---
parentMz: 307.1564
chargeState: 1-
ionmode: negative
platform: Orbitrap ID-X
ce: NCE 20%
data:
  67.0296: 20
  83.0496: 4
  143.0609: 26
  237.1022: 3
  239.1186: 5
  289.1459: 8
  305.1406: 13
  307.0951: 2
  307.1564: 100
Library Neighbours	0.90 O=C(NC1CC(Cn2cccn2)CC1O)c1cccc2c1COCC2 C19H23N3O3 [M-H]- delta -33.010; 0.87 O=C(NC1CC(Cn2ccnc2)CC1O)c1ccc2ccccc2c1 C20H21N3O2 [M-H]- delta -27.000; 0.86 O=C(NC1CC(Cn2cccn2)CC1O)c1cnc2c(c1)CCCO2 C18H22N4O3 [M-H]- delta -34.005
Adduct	[M-H]-
Neutral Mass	308.1637
Candidate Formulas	C18H20N4O (-0.1 ppm), C10H21F5N4O (+0.4 ppm), C10H22ClFN8 (-1.0 ppm), C15H29FOS2 (-2.3 ppm), C11H17FN10 (+4.9 ppm); 13 CHNOPSFCl formulas within 5 ppm
Formula	C18H20N4O
Neutral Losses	H2O (water) to 289.1459
Smiles	OC1CC(Cn2cccn2)CC1Nc1ccnc2ccccc12
